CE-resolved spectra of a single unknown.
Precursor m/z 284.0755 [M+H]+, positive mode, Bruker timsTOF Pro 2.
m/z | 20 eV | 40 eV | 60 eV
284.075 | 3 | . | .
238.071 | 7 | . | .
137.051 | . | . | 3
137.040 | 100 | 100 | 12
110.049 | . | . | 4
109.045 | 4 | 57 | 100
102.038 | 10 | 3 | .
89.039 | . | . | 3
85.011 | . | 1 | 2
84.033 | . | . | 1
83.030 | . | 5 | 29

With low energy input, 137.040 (C8H6FO+) is the prominent product ion; with high energy input, 109.045 (C7H6F+) is.
Q: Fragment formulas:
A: 137.040 C8H6FO+, 109.045 C7H6F+, 102.038 C4H8NS+
Q: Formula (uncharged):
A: C13H14FNO3S
Q: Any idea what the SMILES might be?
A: Cc1ccc(C(=O)NC2(C(=O)O)CCSC2)cc1F
Q: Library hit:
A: 3-(3-fluoro-4-methylbenzamido)thiolane-3-carboxylic acid
